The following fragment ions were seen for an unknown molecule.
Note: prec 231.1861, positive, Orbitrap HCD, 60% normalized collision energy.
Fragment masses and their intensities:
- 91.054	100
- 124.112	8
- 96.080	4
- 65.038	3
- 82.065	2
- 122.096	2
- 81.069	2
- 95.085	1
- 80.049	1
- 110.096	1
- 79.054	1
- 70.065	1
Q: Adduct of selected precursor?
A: [M+H]+
Q: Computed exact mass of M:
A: 230.1783
Q: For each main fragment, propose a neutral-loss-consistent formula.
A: 124.112 C8H14N+, 96.080 C6H10N+, 91.054 C7H7+
Q: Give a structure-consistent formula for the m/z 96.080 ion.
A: C6H10N+
Q: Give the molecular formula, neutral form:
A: C15H22N2
Q: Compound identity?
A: 6-benzyl-2,6-diazaspiro[4.5]decane
Q: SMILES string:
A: c1cccc(CN2CCCCC23CCNC3)c1
